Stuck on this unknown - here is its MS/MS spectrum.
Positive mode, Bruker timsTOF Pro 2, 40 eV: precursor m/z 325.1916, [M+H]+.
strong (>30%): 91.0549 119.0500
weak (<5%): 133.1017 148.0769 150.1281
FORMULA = C20H24N2O2
SMILES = Cc1cccc(C(=O)NCC(=O)NC(C)CCc2ccccc2)c1
